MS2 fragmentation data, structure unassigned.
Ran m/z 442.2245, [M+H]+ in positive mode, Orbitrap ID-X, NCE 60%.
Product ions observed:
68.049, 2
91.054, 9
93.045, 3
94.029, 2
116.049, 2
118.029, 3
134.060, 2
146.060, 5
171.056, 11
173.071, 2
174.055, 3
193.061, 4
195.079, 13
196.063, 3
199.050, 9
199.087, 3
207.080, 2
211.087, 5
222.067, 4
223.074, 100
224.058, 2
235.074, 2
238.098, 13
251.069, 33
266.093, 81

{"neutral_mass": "441.2165", "precursor_ion": "C26H28N5O2+", "formula": "C26H27N5O2", "rdbe": "16", "groups": "amide, methoxy, tertiary amine, benzene ring, piperazine, pyrazole", "smiles": "COc1ccc(-n2ncc(C(=O)N3CCN(Cc4ccccc4)CC3)c2-n2cccc2)cc1"}
